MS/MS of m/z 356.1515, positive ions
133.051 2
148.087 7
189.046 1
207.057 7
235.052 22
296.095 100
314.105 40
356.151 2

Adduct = [M+H]+
Formula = C18H18FN5O2
Fragments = 314.105 C15H13FN5O2+; 296.095 C15H11FN5O+; 148.087 C8H10N3+
Smiles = n1(C)cc(N(C(=O)c2nn(-c3ccc(F)cc3)ccc2=O)C(C)C)cn1
Instrument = Orbitrap ID-X
Collision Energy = 30% (normalized)
